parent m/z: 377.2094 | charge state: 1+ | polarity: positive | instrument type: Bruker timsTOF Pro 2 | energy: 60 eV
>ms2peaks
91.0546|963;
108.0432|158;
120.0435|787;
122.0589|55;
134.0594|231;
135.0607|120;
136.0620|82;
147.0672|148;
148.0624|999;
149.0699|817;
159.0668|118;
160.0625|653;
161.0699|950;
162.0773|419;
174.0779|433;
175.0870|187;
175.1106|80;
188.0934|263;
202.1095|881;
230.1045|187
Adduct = [M+H]+
Formula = C21H24N6O
Smiles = O=C(C1CCN(c2ncnc3[nH]ncc23)CC1)N(Cc1ccccc1)C1CC1
